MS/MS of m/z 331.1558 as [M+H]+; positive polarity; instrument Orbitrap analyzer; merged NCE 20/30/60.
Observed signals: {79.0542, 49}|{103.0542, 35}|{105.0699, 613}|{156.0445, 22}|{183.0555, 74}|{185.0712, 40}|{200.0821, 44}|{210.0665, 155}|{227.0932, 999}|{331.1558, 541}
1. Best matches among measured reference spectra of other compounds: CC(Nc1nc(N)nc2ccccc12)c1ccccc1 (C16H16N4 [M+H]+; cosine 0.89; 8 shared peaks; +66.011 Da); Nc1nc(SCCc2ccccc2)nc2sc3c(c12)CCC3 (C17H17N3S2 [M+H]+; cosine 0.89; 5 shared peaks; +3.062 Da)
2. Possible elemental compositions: C20H18N4O (+1.4 ppm), C13H28Cl2N2O3 (+2.5 ppm), C20H26S2 (+2.8 ppm), C10H19FN10S (-4.1 ppm), C11H24ClFN4O4 (+4.6 ppm); 27 CHNOPSFCl formulas within 5 ppm
3. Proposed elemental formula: C20H18N4O
4. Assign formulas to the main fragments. 227.0932 C12H11N4O+, 210.0665 C12H8N3O+, 105.0699 C8H9+, 103.0542 C8H7+, 79.0542 C6H7+
5. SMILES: CC(Nc1ncnc2[nH]c(-c3ccc(O)cc3)cc12)c1ccccc1
